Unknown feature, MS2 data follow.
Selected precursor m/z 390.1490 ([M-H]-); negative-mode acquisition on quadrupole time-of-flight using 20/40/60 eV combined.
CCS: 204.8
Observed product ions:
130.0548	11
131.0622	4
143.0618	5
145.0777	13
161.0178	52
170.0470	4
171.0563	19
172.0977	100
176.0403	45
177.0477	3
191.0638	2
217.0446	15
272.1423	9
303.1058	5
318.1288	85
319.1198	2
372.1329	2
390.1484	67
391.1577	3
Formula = C19H25N3O4S
Groups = carboxylic acid, amide, thioether, benzene ring, imidazole
Smiles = CSCc1nc2ccccc2n1CC(=O)N(CCC(=O)O)C1CCOCC1
